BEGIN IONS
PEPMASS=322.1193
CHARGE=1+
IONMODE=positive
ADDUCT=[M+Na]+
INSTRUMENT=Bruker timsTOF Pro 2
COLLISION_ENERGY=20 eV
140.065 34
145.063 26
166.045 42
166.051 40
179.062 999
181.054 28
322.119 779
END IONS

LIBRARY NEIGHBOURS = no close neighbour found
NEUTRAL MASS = 299.1304
FORMULA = C13H21N3O3S
FRAGMENTS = 179.062 C7H12N2NaS+, 166.045 C7H8N3S+
RDBE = 5
SMILES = n1cc(C(C)(C)C)sc1NC(=O)NC1COCC1OC
